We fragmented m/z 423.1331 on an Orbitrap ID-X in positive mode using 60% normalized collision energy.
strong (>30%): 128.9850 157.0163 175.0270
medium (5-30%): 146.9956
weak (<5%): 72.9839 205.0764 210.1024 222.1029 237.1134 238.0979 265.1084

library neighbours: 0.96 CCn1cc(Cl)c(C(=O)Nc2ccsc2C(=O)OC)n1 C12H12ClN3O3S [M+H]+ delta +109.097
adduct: [M+H]+
candidate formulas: C21H19ClN6O2 (+0.1 ppm), C19H15FN8O3 (+1.7 ppm), C19H18N8O2S (-3.6 ppm), C14H29F2N2O4PS2 (-3.8 ppm); 112 CHNOPSFCl formulas within 5 ppm
formula: C21H19ClN6O2
fragments: 157.0163 C6H6ClN2O+, 128.9850 C4H2ClN2O+
rdbe: 15
smiles: CCn1cc(Cl)c(C(=O)N2CCc3c(nc4cc(-c5ccccc5)[nH]n4c3=O)C2)n1
